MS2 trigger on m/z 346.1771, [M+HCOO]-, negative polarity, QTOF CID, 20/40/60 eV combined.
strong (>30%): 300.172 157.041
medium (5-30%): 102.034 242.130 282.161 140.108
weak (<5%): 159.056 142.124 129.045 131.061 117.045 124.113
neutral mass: 301.1790
precursor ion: C18H24N3O4-
neutral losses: CH2O2 (formic acid from the adduct) to 300.172
formula: C17H23N3O2
smiles: CCC(O)C1CCCCN1C(=O)CNc1ccc(C#N)cc1
